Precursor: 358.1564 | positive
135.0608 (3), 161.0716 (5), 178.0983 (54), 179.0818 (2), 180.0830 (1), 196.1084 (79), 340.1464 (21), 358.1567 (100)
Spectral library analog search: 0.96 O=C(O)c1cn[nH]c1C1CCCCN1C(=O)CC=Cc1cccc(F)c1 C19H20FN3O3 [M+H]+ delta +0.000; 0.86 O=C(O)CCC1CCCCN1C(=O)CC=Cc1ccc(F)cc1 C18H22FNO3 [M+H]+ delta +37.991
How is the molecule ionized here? [M+H]+
Which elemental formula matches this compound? C19H20FN3O3
Note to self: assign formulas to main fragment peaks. 340.1464 C19H19FN3O2+; 196.1084 C9H14N3O2+
Any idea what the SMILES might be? O=C(O)c1cn[nH]c1C1CCCCN1C(=O)CC=Cc1ccc(F)cc1
MS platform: Bruker timsTOF Pro 2
CE: 20 eV
CCS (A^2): 186.9
